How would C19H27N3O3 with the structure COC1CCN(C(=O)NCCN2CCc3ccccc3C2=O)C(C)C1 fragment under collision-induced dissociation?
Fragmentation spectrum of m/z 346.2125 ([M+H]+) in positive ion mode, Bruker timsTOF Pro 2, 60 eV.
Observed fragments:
mz,Abundance
174.092,100.0
130.066,54.7
131.050,33.1
146.061,29.1
128.050,28.1
98.097,23.1
103.055,22.9
105.071,17.6
Collision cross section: 188.2
